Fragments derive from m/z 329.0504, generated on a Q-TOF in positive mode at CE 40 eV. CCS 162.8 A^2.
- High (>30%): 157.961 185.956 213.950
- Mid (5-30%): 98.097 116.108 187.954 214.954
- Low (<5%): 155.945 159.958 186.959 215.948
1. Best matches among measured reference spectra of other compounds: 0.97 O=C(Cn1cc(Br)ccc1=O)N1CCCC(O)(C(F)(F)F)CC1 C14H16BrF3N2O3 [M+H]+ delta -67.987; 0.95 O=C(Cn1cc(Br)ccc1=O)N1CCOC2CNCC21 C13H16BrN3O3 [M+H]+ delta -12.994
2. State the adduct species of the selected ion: [M+H]+
3. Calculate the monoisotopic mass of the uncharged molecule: 328.0423
4. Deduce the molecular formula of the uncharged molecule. C13H17BrN2O3
5. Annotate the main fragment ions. 213.950 C7H5BrNO2+, 185.956 C6H5BrNO+, 157.961 C5H5BrN+
6. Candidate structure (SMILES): O=C(Cn1cc(Br)ccc1=O)N1CCCC(O)CC1
